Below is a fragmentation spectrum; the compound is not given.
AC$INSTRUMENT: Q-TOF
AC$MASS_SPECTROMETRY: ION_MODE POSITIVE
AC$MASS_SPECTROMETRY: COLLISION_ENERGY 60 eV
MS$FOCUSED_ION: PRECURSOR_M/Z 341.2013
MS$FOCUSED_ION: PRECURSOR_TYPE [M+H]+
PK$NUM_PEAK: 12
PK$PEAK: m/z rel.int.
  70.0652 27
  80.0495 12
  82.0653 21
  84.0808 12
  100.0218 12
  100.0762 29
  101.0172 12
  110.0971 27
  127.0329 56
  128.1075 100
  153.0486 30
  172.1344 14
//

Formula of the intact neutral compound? C16H28N4O2S. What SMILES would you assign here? CC1CN(CC(O)CN2CCN(c3nccs3)CC2)CC(C)O1.
